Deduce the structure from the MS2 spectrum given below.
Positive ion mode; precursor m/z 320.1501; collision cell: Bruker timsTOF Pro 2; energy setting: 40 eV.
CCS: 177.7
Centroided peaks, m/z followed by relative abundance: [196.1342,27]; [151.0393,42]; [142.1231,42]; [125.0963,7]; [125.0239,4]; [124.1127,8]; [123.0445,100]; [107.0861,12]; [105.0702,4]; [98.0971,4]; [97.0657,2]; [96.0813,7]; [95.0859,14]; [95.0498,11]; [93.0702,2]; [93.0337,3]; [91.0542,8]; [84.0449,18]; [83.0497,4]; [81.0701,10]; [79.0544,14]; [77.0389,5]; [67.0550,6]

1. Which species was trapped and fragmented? [M+H]+
2. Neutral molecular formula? C17H21NO5
3. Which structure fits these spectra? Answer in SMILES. O=C(C1COc2ccc(O)cc2O1)N1CC(C2CCOCC2)C1
